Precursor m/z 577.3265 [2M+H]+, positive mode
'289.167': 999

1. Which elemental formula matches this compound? C15H20N4O2
2. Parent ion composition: C30H41N8O4+
3. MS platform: Bruker timsTOF Pro 2
4. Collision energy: 20/40/60 eV combined
5. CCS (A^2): 251.8
